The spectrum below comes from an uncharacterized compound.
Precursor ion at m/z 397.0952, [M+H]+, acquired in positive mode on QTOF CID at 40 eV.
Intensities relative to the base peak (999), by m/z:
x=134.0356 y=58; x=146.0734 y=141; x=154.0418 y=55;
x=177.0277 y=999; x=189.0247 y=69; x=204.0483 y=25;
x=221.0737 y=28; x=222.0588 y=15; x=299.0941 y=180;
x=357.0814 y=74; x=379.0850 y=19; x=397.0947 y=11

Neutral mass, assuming [M+H]+: 397.0952 - 1.0073 = 396.0879 Da.
216 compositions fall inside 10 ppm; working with C17H15F3N4O2S (+2.9 ppm; RDBE 11).
Formulas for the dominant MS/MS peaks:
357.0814 C17H14FN4O2S+, loss of F2H2
177.0277 C6H4F3N2O+, loss of C11H12N2OS
Parts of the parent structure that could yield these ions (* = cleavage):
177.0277 *C(=O)c1cn(C)nc1C(F)(F)F
Compound: COc1ccc(-c2nc(NC(=O)c3cn(C)nc3C(F)(F)F)sc2C)cc1; Formula: C17H15F3N4O2S
